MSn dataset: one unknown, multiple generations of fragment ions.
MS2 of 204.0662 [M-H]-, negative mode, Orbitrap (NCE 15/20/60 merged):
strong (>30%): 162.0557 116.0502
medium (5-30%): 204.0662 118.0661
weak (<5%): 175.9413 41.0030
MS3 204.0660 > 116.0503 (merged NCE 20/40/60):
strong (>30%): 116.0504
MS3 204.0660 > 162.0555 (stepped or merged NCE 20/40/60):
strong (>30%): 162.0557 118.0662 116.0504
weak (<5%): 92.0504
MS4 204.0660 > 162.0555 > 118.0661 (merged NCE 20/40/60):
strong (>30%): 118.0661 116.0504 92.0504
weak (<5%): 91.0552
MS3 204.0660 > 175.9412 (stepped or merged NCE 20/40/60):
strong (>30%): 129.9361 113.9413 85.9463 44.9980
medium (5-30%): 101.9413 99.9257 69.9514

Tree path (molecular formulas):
C11H10NO3- -(C3H4O3)-> C8H6N-
C11H10NO3- -(C2H2O)-> C9H8NO2- -(CO2)-> C8H8N-
1. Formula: C11H11NO3
2. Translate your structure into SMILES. CC(=O)N1c2ccccc2CC1C(=O)O
